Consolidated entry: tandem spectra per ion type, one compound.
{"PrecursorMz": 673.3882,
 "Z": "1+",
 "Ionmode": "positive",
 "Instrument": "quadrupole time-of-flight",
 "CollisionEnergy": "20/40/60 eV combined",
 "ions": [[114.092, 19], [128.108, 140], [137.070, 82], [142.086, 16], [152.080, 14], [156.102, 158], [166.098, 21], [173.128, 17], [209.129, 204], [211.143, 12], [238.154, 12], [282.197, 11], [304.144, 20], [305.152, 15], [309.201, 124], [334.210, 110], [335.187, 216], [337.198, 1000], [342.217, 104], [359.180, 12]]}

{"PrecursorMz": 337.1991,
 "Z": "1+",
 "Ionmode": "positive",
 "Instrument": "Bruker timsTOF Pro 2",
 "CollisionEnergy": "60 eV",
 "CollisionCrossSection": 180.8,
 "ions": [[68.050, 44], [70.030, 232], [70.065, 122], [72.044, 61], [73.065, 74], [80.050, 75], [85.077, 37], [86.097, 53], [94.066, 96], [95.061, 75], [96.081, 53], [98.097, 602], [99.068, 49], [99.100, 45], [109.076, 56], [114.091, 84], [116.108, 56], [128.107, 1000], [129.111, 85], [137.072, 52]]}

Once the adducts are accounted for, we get 336.1905 from 673.3882 as [2M+H]+, 336.1918 from 337.1991 as [M+H]+.
Q: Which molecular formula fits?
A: C15H24N6O3
Q: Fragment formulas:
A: from the [M+H]+ precursor, 128.107 C7H14NO+, 98.097 C6H12N+, 94.066 C6H8N+, 70.065 C4H8N+, 70.030 C3H4NO+
Q: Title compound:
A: 4-({1-[2-(2,2-dimethylmorpholin-4-yl)-2-oxoethyl]-1H-1,2,3-triazol-4-yl}methyl)piperazin-2-one
Q: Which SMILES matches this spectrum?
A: N1(C(=O)Cn2cc(CN3CCNC(=O)C3)nn2)CCOC(C)(C)C1
